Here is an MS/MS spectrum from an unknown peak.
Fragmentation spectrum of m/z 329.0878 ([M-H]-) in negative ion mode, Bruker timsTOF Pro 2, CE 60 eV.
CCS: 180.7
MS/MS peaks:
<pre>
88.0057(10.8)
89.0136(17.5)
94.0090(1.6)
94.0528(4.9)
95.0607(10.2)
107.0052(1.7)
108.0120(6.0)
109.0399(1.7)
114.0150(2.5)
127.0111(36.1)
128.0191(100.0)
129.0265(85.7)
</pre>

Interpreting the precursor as [M-H]- gives M = 329.0878 + 1.0073, i.e. 330.0951 Da.
Candidates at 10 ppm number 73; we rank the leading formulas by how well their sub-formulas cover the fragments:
C13H13F3N4O3 +3.3 ppm, 100%
C13H16F2N4O2S -3.4 ppm, 100%
C11H10F4N8 -4.2 ppm, 100%
C9H12F2N10S +4.7 ppm, 100%
Spectrum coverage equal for C13H16F2N4O2S and C11H10F4N8. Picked C13H16F2N4O2S, -3.4 ppm, RDBE 7.
Assign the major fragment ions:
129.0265 C5H3F2N2-, loss of C8H12N2O2S
127.0111 C5HF2N2-, loss of C8H14N2O2S
95.0607 C5H7N2-, loss of C8H8F2N2O2S
94.0528 C5H6N2-, loss of C8H9F2N2O2S
89.0136 C5HN2-, loss of C8H14F2N2O2S
Substructure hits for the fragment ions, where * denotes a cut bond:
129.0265 *Nc1cc(F)nc(F)c1
127.0111 *Nc1cc(F)nc(F)c1
95.0607 *c1c(C)nn(*)c1C
94.0528 *c1c(C)nn(*)c1C
The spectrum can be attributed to N-(2,6-difluoropyridin-4-yl)-3,5-dimethyl-1-(propan-2-yl)-1H-pyrazole-4-sulfonamide, C13H16F2N4O2S, n1c(C)c(S(=O)(=O)Nc2cc(F)nc(F)c2)c(C)n1C(C)C.
